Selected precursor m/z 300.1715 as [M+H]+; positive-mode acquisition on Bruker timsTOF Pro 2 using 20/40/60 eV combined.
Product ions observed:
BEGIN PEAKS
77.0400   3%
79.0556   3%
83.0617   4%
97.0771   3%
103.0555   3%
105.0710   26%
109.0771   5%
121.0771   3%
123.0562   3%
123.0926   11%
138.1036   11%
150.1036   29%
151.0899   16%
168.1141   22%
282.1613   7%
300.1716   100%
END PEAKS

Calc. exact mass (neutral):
299.1634
Precursor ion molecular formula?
C17H22N3O2+
Major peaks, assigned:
168.1141 C8H14N3O+; 150.1036 C8H12N3+; 105.0710 C8H9+
Suggest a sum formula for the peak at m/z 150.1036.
C8H12N3+
Mass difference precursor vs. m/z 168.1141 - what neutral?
C9H8O
What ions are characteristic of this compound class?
77.0400 = phenyl
MolecularFormula:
C17H21N3O2
What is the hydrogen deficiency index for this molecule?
9
Substructure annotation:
amide; benzene ring; imidazole
Write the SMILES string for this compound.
Cc1ccccc1CC(=O)NC1CCOC1c1nccn1C
Name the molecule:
N-[(2S,3S)-2-(1-methyl-1H-imidazol-2-yl)oxolan-3-yl]-2-(2-methylphenyl)acetamide
